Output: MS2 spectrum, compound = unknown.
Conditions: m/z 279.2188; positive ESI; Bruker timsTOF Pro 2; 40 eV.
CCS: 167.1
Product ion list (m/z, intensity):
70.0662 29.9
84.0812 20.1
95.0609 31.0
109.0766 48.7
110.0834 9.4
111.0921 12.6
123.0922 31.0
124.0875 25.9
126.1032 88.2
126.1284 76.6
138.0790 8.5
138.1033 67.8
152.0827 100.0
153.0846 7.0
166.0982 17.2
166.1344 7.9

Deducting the [M+H]+ adduct from the precursor gives 279.2188 - 1.0073 = 278.2115 Da.
How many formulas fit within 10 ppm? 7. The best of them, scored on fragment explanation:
C12H27FN4O2 -1.0 ppm, 17%
C13H31N2O2P -2.8 ppm, 17%
C15H26N4O +3.1 ppm, 92%
C8H23FN10 +8.6 ppm, 37%
C12H30N4OS -9.0 ppm, 17%
C8H23FN10 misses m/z 152.0827; C15H26N4O gets it as C7H10N3O+.
Going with C15H26N4O here - most fragments fit it, +3.1 ppm off, RDBE 5.
Main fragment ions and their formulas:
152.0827 C7H10N3O+, loss of C8H17N
138.1033 C7H12N3+, loss of C8H15NO
126.1284 C8H16N+, loss of C7H11N3O
126.1032 C6H12N3+, loss of C9H15NO
124.0875 C6H10N3+, loss of C9H17NO
123.0922 C7H11N2+, loss of C8H16N2O
109.0766 C6H9N2+, loss of C9H18N2O
95.0609 C5H7N2+, loss of C10H20N2O
70.0662 C4H8N+, loss of C11H19N3O
Formula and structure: C15H26N4O; Cc1nn(C)c(C)c1NC(=O)CN(CC(C)C)C1CC1
